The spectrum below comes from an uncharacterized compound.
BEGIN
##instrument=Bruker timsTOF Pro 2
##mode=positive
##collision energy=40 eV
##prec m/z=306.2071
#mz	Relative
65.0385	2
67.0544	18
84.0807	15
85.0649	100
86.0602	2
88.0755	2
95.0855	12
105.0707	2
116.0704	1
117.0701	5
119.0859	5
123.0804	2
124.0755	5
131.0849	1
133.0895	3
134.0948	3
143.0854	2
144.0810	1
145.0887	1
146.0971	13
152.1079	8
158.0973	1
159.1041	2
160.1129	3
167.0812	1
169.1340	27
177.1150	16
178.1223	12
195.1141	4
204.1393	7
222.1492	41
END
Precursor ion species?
[M+H]+
Composition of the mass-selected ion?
C18H28NO3+
Interpret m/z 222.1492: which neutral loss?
C5H8O
Best-fit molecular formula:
C18H27NO3
Please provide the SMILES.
Cc1ccccc1C1CN(CCOC2CCCCO2)CCO1
